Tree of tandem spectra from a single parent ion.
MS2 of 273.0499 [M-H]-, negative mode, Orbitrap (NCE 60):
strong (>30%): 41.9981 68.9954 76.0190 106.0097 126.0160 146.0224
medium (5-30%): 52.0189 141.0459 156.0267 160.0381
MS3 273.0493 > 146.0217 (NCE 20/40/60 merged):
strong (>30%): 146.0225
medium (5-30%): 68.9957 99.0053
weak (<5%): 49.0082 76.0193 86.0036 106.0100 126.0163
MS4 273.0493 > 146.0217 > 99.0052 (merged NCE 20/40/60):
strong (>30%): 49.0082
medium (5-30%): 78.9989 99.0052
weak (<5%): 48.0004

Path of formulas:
C11H8F3N2O3- -(C5H5NO3)-> C6H3F3N- -(CH2FN)-> C5HF2-
Candidate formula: C11H9F3N2O3. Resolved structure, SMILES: N(C(=O)c1ccc(C(F)(F)F)cn1)C1(C(=O)O)CC1.
